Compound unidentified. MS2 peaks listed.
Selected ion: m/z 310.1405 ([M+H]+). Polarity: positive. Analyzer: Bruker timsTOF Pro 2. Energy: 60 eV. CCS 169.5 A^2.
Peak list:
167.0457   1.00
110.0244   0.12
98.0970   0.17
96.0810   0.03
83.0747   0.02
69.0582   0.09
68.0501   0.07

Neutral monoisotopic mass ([M+H]+): 310.1405 - 1.0073 = 309.1332 Da
Formula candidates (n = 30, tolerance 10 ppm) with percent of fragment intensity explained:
C11H20FN3O6 -1.3 ppm, 100%
C14H19N3O5 +2.4 ppm, 100%
C12H21F2N3O2S +3.1 ppm, 100%
C12H16FN7O2 -5.6 ppm, 100%
C13H20N5O2P -7.2 ppm, 100%
Tie-break: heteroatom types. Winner C14H19N3O5 (+2.4 ppm, RDBE 7); runner-up C11H20FN3O6 needs more element kinds.
Here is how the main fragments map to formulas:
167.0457 C7H7N2O3+, loss of C7H13NO2
110.0244 C5H4NO2+, loss of C9H16N2O3
98.0970 C6H12N+, loss of C8H8N2O5
69.0582 C4H7N+, loss of C10H13N2O5
68.0501 C4H6N+, loss of C10H14N2O5
Substructure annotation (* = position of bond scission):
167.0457 *C(=O)c1cn(C)c(=O)n(C)c1=O
110.0244 *N1CCC(*)(C(=O)O)C1
98.0970 *N1CCC(*)(CC)C1
Answer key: 1-(1,3-dimethyl-2,4-dioxo-1,2,3,4-tetrahydropyrimidine-5-carbonyl)-3-ethylpyrrolidine-3-carboxylic acid (C14H19N3O5); SMILES CCC1(C(=O)O)CCN(C(=O)c2cn(C)c(=O)n(C)c2=O)C1
